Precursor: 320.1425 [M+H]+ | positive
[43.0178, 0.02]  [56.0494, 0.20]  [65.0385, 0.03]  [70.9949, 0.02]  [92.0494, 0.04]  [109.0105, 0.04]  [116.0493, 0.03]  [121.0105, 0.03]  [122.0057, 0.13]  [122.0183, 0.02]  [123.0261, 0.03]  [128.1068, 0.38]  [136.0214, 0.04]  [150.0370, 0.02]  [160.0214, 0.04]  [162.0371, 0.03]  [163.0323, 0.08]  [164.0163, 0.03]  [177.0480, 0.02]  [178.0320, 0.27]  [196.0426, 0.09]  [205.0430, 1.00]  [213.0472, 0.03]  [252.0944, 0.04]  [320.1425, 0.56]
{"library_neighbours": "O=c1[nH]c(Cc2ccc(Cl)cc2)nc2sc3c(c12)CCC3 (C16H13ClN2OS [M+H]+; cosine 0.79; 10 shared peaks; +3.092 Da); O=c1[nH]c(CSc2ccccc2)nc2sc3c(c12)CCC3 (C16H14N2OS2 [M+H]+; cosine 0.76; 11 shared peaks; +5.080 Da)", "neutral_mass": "319.1354", "formula": "C16H21N3O2S", "precursor_ion": "C16H22N3O2S+", "smiles": "CC1OCCN(Cc2nc3sc4c(c3c(=O)[nH]2)CCC4)C1C", "instrument": "Orbitrap ID-X, MSn scans merged into one pseudo-MS2", "collision_energy": "stepped or merged NCE 20/40/45/60"}
